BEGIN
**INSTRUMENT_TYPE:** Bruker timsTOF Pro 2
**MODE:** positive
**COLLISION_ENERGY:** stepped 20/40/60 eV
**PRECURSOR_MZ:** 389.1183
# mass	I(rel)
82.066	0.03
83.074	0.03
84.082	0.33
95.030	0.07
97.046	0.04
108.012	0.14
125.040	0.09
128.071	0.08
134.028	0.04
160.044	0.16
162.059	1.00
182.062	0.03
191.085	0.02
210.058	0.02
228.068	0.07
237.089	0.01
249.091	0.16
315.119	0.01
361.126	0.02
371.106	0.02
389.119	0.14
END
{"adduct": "[M+H]+", "formula": "C16H21FN2O6S", "groups": "carboxylic acid; amide; sulfonamide; benzene ring; piperidine; aryl fluoride", "smiles": "CS(=O)(=O)N1CCC(N(CC(=O)O)C(=O)COc2ccc(F)cc2)CC1"}
